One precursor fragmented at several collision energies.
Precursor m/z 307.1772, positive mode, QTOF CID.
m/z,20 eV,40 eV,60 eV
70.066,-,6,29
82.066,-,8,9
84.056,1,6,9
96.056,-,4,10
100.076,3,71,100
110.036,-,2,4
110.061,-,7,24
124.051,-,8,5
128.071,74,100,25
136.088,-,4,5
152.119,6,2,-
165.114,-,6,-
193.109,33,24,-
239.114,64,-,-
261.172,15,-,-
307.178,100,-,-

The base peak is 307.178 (C15H23N4O3+) when the collision energy is low and 100.076 (C5H10NO+) when it is high.
ADDUCT	[M+H]+
FRAGMENTS	261.172 C14H21N4O+; 239.114 C10H15N4O3+; 193.109 C9H13N4O+; 128.071 C6H10NO2+; 110.061 C6H8NO+; 100.076 C5H10NO+; 96.056 C4H6N3+; 70.066 C4H8N+
FORMULA	C15H22N4O3
SMILES	O=C(CN1CCCC1C(=O)O)Nc1ccnn1C1CCCC1
